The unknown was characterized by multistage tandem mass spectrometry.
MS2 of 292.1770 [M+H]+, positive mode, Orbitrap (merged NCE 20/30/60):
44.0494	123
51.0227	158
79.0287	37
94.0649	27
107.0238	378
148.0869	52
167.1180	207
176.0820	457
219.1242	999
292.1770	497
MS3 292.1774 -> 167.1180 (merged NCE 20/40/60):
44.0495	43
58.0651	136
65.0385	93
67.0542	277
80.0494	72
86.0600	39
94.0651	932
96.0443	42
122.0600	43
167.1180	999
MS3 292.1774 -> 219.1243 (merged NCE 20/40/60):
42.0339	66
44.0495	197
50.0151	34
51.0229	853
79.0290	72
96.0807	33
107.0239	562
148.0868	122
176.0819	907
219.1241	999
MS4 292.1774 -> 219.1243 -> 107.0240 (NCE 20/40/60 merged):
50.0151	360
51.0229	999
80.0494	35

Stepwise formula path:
C14H22N5O2+ -(C5H7N3O)-> C9H15N2O+
C14H22N5O2+ -(C3H7NO)-> C11H15N4O+ -(C6H12N2)-> C5H3N2O+
Empirical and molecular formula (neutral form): C14H21N5O2. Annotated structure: CN(C)C(=O)CN1CCC(NC(=O)c2ccnnc2)CC1.
